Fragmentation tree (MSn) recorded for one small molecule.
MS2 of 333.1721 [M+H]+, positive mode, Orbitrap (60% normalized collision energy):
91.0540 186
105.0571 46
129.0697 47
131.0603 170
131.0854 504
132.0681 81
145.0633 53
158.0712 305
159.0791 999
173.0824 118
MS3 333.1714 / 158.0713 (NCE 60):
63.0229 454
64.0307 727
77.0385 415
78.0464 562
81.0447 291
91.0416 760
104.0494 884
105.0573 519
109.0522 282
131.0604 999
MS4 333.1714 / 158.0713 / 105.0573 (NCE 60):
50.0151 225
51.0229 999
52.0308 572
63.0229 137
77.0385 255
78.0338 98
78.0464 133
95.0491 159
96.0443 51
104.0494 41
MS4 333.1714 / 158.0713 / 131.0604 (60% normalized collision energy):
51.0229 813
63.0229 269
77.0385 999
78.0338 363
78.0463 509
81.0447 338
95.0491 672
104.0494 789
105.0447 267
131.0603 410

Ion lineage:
C20H21N4O+, minus C11H13NO gives C9H8N3+, minus CHN gives C8H7N2+
1. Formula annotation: C20H20N4O
2. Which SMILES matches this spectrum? Cc1ccccc1C1(C(=O)NCc2ccc(-n3ccnc3)nc2)CC1
